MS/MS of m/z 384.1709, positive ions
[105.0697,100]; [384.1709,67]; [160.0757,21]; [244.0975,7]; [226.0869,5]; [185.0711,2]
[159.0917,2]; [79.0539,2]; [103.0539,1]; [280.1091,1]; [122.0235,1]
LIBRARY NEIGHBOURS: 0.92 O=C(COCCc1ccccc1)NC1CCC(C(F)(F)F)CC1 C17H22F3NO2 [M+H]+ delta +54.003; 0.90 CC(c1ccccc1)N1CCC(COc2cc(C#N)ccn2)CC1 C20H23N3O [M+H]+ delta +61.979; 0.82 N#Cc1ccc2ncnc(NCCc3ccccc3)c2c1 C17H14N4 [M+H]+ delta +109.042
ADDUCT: [M+H]+
FORMULA: C24H21N3O2
FRAGMENTS: 226.0869 C14H12NO2+, 105.0697 C8H9+
SMILES: Cc1cc(NC(=O)c2cccn(Cc3ccccc3C)c2=O)c2ccccc2n1
INSTRUMENT: Orbitrap ID-X
COLLISION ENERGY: NCE 20/45/60 merged
